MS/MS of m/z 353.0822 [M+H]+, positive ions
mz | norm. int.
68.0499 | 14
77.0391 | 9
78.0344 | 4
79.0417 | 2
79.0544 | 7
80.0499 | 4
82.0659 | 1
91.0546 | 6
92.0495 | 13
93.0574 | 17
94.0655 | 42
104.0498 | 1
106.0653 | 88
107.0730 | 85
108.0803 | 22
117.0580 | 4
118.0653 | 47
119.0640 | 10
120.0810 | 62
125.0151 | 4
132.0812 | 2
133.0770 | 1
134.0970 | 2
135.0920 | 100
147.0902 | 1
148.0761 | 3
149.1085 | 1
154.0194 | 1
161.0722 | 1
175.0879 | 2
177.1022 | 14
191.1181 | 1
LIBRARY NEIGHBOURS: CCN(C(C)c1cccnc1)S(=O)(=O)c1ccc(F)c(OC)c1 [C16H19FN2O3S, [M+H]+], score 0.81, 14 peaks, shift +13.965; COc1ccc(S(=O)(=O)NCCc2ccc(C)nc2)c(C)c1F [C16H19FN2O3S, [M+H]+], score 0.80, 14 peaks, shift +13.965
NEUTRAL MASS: 352.0745
FORMULA: C17H18Cl2N2O2
RDBE: 9
GROUPS: amide; benzene ring; pyridine; aryl chloride
SMILES: Cc1ccncc1CN(C)C(=O)C(C)Oc1cccc(Cl)c1Cl
INSTRUMENT: Bruker timsTOF Pro 2
COLLISION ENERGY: 60 eV
CCS: 173.8
